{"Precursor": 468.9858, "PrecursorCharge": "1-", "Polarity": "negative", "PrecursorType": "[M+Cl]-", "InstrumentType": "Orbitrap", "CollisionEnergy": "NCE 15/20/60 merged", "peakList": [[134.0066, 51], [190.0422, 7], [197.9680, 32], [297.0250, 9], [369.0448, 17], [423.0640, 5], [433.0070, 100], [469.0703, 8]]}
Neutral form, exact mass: 434.0162
The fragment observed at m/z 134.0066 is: C7H4NS-
What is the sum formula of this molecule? C19H15ClN2O4S2
Assigned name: Lanifibranor
Structure, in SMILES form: O=C(O)CCCc1cc2cc(Cl)ccc2n1S(=O)(=O)c1ccc2ncsc2c1
